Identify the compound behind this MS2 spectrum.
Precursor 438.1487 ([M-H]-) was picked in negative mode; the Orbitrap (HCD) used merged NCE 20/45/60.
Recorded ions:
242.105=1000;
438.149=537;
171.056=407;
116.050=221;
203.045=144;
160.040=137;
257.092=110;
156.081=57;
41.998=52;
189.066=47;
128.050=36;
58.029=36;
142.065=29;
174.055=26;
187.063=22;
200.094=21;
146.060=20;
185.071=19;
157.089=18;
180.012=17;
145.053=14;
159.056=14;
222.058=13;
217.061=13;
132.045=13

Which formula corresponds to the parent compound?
C23H25N3O4S
Title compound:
N-{3-ETHYL-4-[4-METHYL-3-(1,2,3,4-TETRAHYDROQUINOLINE-1-SULFONYL)PHENYL]-1,2-OXAZOL-5-YL}ACETAMIDE
Can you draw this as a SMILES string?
CCc1noc(NC(C)=O)c1-c1ccc(C)c(S(=O)(=O)N2CCCc3ccccc32)c1
